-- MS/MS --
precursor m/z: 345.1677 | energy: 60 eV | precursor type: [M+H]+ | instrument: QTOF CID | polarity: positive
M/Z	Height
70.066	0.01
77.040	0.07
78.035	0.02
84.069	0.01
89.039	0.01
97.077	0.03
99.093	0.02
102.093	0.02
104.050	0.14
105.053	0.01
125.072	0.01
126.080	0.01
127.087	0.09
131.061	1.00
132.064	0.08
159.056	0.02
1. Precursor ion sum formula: C16H21N6O3+
2. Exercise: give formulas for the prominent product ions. 131.061 C8H7N2+; 127.087 C6H11N2O+; 104.050 C7H6N+
3. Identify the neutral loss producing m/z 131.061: C8H14N4O3
4. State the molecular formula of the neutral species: C16H20N6O3
5. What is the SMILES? COCCN1CCN(C(=O)Cc2ccc(-n3cnnn3)cc2)CC1=O
